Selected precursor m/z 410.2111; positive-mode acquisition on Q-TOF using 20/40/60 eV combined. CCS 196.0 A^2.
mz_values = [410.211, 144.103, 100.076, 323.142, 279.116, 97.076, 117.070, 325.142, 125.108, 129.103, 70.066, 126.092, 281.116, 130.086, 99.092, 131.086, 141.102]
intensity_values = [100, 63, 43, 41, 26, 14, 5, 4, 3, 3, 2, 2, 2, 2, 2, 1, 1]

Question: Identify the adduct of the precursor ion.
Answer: [M+H]+
Question: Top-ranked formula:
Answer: C20H31N3O4S
Question: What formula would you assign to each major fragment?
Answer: 323.142 C16H23N2O3S+; 144.103 C7H14NO2+; 100.076 C5H10NO+
Question: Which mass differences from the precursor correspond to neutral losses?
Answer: C4H9NO (morpholine) to 323.142
Question: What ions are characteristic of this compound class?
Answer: 100.076 = methylene-morpholinium
Question: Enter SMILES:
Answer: O=S(=O)(c1ccc2c(c1)CCC2)N1CCN(CC(O)CN2CCOCC2)CC1
